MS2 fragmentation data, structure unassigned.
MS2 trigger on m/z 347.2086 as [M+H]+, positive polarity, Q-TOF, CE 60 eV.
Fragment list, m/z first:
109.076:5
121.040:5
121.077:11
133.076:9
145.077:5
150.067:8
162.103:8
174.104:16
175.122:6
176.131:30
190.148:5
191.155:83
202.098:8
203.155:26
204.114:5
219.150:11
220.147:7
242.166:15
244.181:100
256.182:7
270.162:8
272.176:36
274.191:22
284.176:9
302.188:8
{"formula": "C18H26N4O3", "smiles": "CC1CCCN(c2cc(C(=O)NC3(C(N)=O)CCOCC3)ccn2)C1"}
